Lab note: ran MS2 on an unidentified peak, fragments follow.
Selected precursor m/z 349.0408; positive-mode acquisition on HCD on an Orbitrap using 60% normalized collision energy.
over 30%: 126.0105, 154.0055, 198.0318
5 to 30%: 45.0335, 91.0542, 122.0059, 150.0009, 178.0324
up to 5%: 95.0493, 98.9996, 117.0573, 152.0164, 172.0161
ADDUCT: [M+H]+
FORMULA: C16H13ClN2O3S
SMILES: c1(Cl)ccc(NC(=O)OCCSc2nc3ccccc3o2)cc1
NAME: 2-(1,3-benzoxazol-2-ylsulfanyl)ethyl 4-chlorophenylcarbamate
